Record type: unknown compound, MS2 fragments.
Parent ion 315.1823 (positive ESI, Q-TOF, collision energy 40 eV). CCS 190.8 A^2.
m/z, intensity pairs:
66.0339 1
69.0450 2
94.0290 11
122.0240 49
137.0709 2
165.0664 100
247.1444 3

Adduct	[M+H]+
Neutral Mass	314.1743
Precursor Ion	C17H23N4O2+
Formula	C17H22N4O2
Smiles	N(CCn1ccnc1)C(=O)c1ccnc(OC2CCCCC2)c1
Name	2-(cyclohexyloxy)-N-[2-(1H-imidazol-1-yl)ethyl]pyridine-4-carboxamide
